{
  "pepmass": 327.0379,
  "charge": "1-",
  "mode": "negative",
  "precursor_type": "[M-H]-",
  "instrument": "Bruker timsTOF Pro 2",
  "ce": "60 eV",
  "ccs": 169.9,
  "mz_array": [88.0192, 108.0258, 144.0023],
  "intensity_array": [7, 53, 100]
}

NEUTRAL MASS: 328.0449
PRECURSOR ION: C14H13ClFN2O2S-
FRAGMENTS: 144.0023 C6H4ClFN-; 108.0258 C6H3FN-; 88.0192 C6H2N-
FORMULA: C14H14ClFN2O2S
RDBE: 8
GROUPS: amide; thioether; benzene ring; aryl fluoride; aryl chloride
SMILES: Cc1cc(CSC(C)C(=O)Nc2ccc(F)cc2Cl)on1
